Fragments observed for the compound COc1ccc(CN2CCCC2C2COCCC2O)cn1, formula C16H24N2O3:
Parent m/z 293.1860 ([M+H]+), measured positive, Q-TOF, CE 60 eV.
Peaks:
65.039 6
67.054 8
77.038 5
78.034 11
92.049 6
93.057 17
94.066 75
122.060 100
Ion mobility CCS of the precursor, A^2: 167.5
